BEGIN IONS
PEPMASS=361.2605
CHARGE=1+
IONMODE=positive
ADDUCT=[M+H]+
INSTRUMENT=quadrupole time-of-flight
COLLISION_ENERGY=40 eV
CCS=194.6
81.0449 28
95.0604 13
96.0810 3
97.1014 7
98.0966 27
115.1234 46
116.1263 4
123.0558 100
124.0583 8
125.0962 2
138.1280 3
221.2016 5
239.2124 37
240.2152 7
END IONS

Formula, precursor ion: C20H33N4O2+
Interpreted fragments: 239.2124 C14H27N2O+; 123.0558 C6H7N2O+; 115.1234 C6H15N2+
Which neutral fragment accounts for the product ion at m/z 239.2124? C6H6N2O
Chemical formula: C20H32N4O2
Substructures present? amide; pyrrolidine; imidazole
Structure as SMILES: CC1CN(C(=O)CCc2c[nH]cn2)CC1CNC(=O)CC1CCCCC1
